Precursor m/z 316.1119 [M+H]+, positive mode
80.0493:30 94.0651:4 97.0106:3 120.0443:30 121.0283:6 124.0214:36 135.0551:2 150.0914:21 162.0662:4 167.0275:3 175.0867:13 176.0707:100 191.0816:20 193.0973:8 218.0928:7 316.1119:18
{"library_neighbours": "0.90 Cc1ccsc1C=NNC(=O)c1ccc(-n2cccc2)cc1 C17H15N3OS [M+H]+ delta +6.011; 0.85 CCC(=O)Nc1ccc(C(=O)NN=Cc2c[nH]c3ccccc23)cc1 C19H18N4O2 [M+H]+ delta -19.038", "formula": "C16H17N3O2S", "fragments": "176.0707 C10H10NO2+, 124.0214 C6H6NS+, 120.0443 C7H6NO+", "smiles": "CCC(=O)Nc1ccc(C(=O)NN=Cc2sccc2C)cc1", "instrument": "Orbitrap ID-X", "collision_energy": "NCE 30%"}
